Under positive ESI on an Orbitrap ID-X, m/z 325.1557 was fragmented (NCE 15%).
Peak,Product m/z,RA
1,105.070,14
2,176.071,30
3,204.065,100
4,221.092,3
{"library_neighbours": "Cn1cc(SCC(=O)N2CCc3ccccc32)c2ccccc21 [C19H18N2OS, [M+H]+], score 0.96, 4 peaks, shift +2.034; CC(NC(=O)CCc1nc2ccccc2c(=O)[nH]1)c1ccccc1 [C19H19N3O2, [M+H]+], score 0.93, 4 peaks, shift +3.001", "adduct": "[M+H]+", "candidate_formulas": "C14H23F3N2OS (+0.3 ppm), C16H21FN2O4 (-0.3 ppm), C12H20N8OS (+1.1 ppm), C19H20N2O3 (+3.2 ppm); 20 CHNOPSFCl formulas within 5 ppm", "formula": "C19H20N2O3", "smiles": "c1cccc2c1N(CC(=O)NC(C)c1ccccc1)C(=O)CCO2"}
